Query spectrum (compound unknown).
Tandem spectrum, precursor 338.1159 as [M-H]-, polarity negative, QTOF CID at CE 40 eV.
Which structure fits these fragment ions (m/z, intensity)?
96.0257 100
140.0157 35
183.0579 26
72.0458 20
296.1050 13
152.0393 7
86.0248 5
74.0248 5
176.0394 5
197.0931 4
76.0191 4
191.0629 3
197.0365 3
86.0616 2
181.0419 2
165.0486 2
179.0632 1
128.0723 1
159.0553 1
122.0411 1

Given [M-H]-, one obtains M = 338.1159 + 1.0073 = 339.1232 Da.
The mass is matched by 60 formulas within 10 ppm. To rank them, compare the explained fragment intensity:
C15H18FN3O5 +0.4 ppm, 100%
C11H17N9O2S +1.7 ppm, 100%
C9H22N7O3PS -3.2 ppm, 100%
C9H19FN7O4P +3.4 ppm, 100%
Coverage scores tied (C15H18FN3O5, C11H17N9O2S); formula set to C15H18FN3O5 (+0.4 ppm, RDBE 8).
Interpretation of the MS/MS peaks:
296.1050 C13H15FN3O4-, loss of ketene (C2H2O)
197.0931 C9H13N2O3-, loss of C6H4FNO2
183.0579 C8H8FN2O2-, loss of C7H9NO3
176.0394 C9H5FN2O-, loss of C6H12NO4
152.0393 C7H5FN2O-, loss of C8H12NO4
96.0257 C5H3FN-, loss of C10H14N2O5
86.0248 C3H4NO2-, loss of C12H13FN2O3
74.0248 C2H4NO2-, loss of C13H13FN2O3; glycinate
72.0458 C3H6NO-, loss of C12H11FN2O4
The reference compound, CC(=O)N(CC(=O)O)CC1CN(C(=O)c2cncc(F)c2)CCO1, has the formula C15H18FN3O5.
